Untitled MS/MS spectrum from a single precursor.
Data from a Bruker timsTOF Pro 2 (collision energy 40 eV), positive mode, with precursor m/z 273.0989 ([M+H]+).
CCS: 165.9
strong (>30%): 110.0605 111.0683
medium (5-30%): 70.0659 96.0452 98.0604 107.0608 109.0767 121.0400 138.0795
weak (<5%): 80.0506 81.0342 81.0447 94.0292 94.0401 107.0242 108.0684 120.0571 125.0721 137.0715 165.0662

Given [M+H]+, one obtains M = 273.0989 - 1.0073 = 272.0916 Da.
30 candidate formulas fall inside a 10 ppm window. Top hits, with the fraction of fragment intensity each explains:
C10H13FN4O4 -1.7 ppm, 100%
C13H12N4O3 +2.5 ppm, 100%
C8H13ClN8O +5.7 ppm, 100%
Tie-break: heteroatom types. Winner C13H12N4O3 (+2.5 ppm, RDBE 10); runner-up C10H13FN4O4 needs more element kinds.
The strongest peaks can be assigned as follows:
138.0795 C7H10N2O+, loss of C6H3N2O2
137.0715 C7H9N2O+, loss of C6H4N2O2
121.0400 C6H5N2O+, loss of C7H8N2O2
109.0767 C6H9N2+, loss of C7H4N2O3
107.0608 C6H7N2+, loss of C7H6N2O3
Matched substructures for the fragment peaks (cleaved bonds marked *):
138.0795 *Cn1cnc(C)c(C)c1=O
137.0715 *Cn1cnc(C)c(C)c1=O
121.0400 *n1cnc(C)c(C)c1=O
Compound: 3-{[3-(furan-2-yl)-1,2,4-oxadiazol-5-yl]methyl}-5,6-dimethyl-3,4-dihydropyrimidin-4-one. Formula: C13H12N4O3. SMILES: Cc1ncn(Cc2nc(-c3ccco3)no2)c(=O)c1C.
